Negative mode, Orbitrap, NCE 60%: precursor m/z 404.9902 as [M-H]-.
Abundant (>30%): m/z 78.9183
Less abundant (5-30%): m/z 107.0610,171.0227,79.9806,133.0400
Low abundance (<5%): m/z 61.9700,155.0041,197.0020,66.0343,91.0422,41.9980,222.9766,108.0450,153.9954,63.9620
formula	C17H15BrN2O3S
precursor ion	C17H14BrN2O3S-
smiles	C1c2c(Br)cccc2C2C1C2C(=O)Nc1cccc(S(N)(=O)=O)c1
